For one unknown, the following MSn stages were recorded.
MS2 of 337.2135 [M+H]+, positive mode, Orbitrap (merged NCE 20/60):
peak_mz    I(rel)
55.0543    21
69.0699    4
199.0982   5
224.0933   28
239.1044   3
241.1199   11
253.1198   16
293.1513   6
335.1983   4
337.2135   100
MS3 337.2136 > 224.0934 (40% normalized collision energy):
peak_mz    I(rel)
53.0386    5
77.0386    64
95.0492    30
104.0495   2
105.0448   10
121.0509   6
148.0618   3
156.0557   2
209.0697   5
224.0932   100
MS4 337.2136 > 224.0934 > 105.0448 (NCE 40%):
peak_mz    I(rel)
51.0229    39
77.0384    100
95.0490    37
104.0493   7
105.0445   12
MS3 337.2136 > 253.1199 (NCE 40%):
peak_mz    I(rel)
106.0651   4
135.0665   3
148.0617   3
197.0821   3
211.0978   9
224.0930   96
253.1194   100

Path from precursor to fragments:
C19H25N6+ -(C7H15N)-> C12H10N5+
C19H25N6+ -(C6H12)-> C13H13N6+
1. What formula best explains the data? C19H24N6
2. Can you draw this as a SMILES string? CC1CC(C)CN(c2nc(Nc3ccccc3)c3cnn(C)c3n2)C1
3. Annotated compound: 6-(3,5-dimethylpiperidin-1-yl)-1-methyl-N-phenyl-1H-pyrazolo(3,4-d)pyrimidin-4-amine
